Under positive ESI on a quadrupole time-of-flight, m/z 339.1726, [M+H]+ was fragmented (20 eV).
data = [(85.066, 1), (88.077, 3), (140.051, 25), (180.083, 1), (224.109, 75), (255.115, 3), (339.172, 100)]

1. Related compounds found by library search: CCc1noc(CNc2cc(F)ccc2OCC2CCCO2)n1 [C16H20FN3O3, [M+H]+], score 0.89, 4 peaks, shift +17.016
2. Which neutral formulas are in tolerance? C12H27ClN6OS (-0.7 ppm), C17H23FN2O4 (+3.4 ppm), C14H25ClF2N4O (-9.4 ppm); 45 CHNOPSFCl formulas within 10 ppm
3. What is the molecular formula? C17H23FN2O4
4. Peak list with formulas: 255.115 C12H16FN2O3+; 224.109 C12H15FNO2+; 140.051 C7H7FNO+
5. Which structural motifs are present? amide, aniline nitrogen, benzene ring, morpholine, aryl fluoride
6. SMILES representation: O=C(CNc1cc(F)ccc1OCC1CCCO1)N1CCOCC1
